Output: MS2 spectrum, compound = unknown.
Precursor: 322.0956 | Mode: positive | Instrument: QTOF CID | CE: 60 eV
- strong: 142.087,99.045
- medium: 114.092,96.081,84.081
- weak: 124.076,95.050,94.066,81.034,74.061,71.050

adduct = [M+H]+
formula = C15H16ClN3O3
smiles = O=C(O)C1CCCN(Cc2nc(-c3ccc(Cl)cc3)no2)C1
